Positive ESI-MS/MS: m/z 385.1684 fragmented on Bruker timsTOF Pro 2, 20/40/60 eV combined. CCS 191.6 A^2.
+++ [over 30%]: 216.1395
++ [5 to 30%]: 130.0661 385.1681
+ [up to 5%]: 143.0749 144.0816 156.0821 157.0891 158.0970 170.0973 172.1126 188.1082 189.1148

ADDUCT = [M+H]+
NEUTRAL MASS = 384.1605
FORMULA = C22H25ClN2O2
FRAGMENTS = 216.1395 C14H18NO+, 170.0973 C12H12N+, 144.0816 C10H10N+, 130.0661 C9H8N+
SMILES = CC(C(=O)NCc1ccccc1Cl)N1CC2(CCOCC2)c2ccccc21
